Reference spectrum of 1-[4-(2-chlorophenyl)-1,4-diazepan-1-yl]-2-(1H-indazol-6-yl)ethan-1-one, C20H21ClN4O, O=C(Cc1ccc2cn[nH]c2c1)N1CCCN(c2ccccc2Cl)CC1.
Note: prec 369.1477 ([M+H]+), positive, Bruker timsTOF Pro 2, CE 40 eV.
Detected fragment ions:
>30%: 131.0610, 211.1006
5-30%: 140.0267, 154.0425, 159.0561, 168.0582, 183.0692, 216.1140
<5%: 130.0654, 166.0429, 242.1292, 326.1065
CCS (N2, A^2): 179.8
